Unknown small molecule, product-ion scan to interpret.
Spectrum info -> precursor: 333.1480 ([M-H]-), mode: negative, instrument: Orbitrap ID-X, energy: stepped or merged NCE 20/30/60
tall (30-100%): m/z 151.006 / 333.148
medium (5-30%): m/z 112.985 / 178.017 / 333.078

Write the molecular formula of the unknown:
C17H23ClN4O
Annotated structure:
CC(C)(C)CC(C)(C)NC(=O)c1cc(-n2cnnc2)ccc1Cl
